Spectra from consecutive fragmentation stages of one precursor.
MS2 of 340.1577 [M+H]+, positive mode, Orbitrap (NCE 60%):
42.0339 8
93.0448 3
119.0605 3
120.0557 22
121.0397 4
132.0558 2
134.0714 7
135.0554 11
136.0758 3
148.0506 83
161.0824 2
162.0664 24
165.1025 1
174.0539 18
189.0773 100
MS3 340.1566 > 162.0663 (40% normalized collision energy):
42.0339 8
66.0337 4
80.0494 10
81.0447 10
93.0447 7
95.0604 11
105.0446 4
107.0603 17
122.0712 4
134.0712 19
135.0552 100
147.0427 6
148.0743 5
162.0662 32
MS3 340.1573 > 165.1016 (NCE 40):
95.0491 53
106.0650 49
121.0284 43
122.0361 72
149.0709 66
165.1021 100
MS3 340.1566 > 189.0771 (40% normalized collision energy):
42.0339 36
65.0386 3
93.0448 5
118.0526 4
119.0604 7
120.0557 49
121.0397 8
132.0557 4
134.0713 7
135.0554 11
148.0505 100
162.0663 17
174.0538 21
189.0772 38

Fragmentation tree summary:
C18H19FN5O+ -(C9H10FN)-> C9H9N4O+
{"formula": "C18H18FN5O", "smiles": "Cn1cc(-c2nn(C)cc2C(=O)Nc2ccc(F)c(C3CC3)c2)cn1"}
